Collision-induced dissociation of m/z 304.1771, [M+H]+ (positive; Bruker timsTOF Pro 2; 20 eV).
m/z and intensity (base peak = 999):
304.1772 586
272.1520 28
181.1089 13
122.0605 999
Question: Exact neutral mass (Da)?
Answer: 303.1695
Question: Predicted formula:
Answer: C15H21N5O2
Question: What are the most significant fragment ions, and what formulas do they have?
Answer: 122.0605 C7H8NO+
Question: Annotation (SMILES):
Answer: CCn1cnnc1C1CN(Cc2ccc(OC)nc2)CCO1
